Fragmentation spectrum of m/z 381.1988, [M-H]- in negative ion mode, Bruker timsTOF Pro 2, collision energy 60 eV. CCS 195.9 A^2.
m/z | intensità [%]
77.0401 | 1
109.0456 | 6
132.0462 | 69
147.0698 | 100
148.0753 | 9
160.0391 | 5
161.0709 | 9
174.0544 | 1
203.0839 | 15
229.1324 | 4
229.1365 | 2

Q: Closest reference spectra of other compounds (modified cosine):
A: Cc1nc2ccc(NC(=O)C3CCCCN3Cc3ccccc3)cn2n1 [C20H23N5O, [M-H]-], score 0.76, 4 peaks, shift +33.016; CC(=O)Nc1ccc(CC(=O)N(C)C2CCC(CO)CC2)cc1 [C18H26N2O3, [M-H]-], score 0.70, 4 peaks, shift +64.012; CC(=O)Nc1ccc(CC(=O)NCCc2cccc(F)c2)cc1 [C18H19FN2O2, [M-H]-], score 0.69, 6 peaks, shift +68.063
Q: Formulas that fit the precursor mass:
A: C23H27FN2O2 (+1.1 ppm), C12H31N8O2PS (+8.5 ppm), C13H31N6O5P (-8.6 ppm); 57 CHNOPSFCl formulas within 10 ppm
Q: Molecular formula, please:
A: C23H27FN2O2
Q: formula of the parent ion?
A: C23H26FN2O2-
Q: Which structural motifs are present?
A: amide; benzene ring; aryl fluoride
Q: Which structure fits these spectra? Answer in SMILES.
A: CC(=O)Nc1ccc(CC(=O)N(CCc2ccc(F)cc2)C2CCCC2)cc1
